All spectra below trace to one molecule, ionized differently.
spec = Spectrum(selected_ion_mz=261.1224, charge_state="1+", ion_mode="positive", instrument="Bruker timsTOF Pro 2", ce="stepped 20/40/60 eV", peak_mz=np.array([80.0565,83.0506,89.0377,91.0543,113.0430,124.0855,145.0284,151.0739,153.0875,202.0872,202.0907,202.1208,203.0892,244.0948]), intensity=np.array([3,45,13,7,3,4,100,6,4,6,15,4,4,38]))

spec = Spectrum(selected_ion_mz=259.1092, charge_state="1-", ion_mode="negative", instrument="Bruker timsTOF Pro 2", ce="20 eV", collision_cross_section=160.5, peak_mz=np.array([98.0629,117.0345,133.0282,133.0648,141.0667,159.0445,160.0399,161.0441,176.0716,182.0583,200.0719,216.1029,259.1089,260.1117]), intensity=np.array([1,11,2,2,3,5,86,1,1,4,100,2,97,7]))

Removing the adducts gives 260.1151 from 261.1224 as [M+H]+; 260.1165 from 259.1092 as [M-H]-.
Question: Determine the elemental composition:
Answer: C14H16N2O3
Question: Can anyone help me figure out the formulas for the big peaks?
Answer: from the [M+H]+ precursor, 244.0948 C14H14NO3+, 202.1208 C13H16NO+, 145.0284 C9H5O2+, 91.0543 C7H7+, 89.0377 C7H5+
Question: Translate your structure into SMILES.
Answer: CC(C)(CC(N)=O)NC(=O)c1coc2ccccc12
